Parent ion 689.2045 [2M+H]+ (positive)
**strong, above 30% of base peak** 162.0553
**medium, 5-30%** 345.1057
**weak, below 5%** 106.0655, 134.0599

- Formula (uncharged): C15H15F3N2O4
- Assigned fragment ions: 345.1057 C15H16F3N2O4+; 162.0553 C9H8NO2+
- Canonical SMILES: FC(F)(F)C1CN(C(=O)c2cccc(C(=O)NC)c2)CC1C(=O)O
- Which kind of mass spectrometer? Bruker timsTOF Pro 2
- Energy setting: 60 eV
- Collision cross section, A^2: 232.8
